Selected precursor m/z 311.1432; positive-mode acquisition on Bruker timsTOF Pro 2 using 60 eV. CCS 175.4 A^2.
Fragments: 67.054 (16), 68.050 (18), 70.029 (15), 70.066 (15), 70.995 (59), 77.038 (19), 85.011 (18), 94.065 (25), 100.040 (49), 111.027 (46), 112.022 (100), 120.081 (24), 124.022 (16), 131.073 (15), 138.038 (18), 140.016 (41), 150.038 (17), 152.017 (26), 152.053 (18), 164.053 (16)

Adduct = [M+H]+
Neutral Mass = 310.1351
Precursor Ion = C15H23N2O3S+
Fragments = 152.017 C7H6NOS+, 140.016 C6H6NOS+, 138.038 C7H8NS+, 112.022 C5H6NS+, 100.040 C4H6NO2+
Formula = C15H22N2O3S
Rdbe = 6
Groups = amide; methoxy; pyrrolidine; thiazole
Smiles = COC1CCN(C(=O)c2sc(C3CCCOC3)nc2C)C1
